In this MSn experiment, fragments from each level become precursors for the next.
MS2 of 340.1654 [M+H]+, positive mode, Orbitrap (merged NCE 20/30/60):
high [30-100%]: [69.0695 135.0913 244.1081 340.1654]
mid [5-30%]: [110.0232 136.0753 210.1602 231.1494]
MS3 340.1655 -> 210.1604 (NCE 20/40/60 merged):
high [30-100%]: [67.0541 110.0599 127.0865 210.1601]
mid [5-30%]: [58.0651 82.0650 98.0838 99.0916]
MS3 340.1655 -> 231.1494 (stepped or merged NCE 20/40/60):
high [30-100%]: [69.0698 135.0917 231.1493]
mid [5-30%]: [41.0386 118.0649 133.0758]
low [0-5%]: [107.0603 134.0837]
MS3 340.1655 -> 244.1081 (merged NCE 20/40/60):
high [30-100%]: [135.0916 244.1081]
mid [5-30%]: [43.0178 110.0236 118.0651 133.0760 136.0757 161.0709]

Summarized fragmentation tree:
C19H22N3O3+ -(C5H3NO2)-> C14H19N2O+
C19H22N3O3+ -(C6H8O)-> C13H14N3O2+
- What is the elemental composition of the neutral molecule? C19H21N3O3
- Structure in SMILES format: C1Cc2ccc(NC(=O)c3cnoc3C)cc2N1C(=O)C1CCCC1
